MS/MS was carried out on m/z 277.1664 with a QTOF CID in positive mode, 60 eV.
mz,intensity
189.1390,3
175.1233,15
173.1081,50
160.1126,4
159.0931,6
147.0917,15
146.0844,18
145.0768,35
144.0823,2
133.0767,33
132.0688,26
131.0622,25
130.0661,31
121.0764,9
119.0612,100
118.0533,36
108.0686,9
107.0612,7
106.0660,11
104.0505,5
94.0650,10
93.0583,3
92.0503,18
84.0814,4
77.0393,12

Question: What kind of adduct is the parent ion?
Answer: [M+H]+
Question: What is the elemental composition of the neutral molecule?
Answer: C14H20N4O2
Question: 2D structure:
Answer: NC(=O)NC(=O)CNc1ccccc1N1CCCCC1
